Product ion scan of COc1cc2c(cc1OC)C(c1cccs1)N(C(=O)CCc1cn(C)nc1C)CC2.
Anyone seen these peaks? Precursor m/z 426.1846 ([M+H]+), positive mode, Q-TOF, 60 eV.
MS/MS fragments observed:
strong (>30%): 109.076 [C6H9N2+] 176.071 [C10H10NO2+] 177.079 [C10H11NO2+] 192.103 [C11H14NO2+]
medium (5-30%): 97.011 [C5H5S+] 131.073 [C9H9N+] 146.061 148.076 [C9H10NO+] 150.068 159.069 [C10H9NO+] 161.084 [C10H11NO+] 165.092 [C10H13O2+]
Collision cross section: 196.8
